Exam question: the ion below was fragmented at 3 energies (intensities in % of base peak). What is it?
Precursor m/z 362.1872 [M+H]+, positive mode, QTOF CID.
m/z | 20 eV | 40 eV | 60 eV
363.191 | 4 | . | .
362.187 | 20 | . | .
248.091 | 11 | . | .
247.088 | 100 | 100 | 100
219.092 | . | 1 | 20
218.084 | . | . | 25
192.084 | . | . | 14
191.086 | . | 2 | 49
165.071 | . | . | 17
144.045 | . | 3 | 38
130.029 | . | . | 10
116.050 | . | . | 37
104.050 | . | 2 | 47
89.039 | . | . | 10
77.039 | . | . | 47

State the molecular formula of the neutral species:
C22H23N3O2
Elucidated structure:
COC1CCN(C(=O)c2cn(-c3ccccc3)nc2-c2ccccc2)CC1
